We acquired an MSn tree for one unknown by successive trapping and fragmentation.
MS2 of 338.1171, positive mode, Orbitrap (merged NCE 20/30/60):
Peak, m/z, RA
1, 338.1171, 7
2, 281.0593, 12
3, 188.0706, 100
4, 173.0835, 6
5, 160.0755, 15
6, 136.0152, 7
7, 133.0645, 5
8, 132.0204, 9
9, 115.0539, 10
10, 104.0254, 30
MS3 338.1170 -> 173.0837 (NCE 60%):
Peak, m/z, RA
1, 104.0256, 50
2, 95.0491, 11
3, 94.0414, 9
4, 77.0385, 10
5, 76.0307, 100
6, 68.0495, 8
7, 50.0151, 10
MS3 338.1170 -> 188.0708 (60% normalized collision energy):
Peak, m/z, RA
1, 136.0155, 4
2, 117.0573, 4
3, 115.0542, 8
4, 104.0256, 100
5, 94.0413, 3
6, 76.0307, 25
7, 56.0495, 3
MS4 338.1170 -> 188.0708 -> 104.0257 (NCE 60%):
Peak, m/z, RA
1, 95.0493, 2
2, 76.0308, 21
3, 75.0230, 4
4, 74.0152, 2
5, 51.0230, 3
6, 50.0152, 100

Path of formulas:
C15H20N3O4S+ -(C4H9N2O3S)-> C11H11NO+
C15H20N3O4S+ -(C4H10N2O2S)-> C11H10NO2+ -(C4H6NO)-> C7H4O+
ADDUCT: [M+H]+
FORMULA: C15H19N3O4S
SMILES: NS(=O)(=O)C1CCN(C(=O)c2ccc(C(=O)NC3CC3)cc2)C1
